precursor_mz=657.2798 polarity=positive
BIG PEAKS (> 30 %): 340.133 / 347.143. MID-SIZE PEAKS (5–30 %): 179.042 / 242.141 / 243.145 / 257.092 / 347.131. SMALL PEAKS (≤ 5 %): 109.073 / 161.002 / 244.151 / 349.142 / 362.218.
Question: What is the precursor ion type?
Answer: [2M+Na]+
Question: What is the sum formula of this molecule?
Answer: C18H23NO2S
Question: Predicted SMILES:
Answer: C(O)CC(C)C1(CNC(=O)c2csc3ccccc23)CCC1
Question: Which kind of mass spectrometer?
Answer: Bruker timsTOF Pro 2
Question: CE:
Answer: 60 eV
Question: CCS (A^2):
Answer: 245.9
